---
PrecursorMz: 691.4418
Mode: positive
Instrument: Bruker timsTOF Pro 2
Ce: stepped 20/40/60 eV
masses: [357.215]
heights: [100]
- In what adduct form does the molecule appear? [2M+Na]+
- Candidate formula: C19H30N2O3
- Main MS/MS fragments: 357.215 C19H30N2NaO3+
